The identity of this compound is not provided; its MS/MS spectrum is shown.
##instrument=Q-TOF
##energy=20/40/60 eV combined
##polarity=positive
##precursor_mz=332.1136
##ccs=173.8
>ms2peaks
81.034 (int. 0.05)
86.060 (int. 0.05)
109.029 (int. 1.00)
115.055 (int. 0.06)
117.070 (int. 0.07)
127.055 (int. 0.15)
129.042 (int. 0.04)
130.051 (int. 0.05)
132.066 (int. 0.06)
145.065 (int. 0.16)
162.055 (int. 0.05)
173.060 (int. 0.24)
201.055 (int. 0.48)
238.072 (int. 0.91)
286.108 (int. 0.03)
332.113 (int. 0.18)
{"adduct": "[M+H]+", "formula": "C17H17NO6", "smiles": "O=C(O)C1CN(C(=O)c2occc2COc2ccccc2)CCO1"}
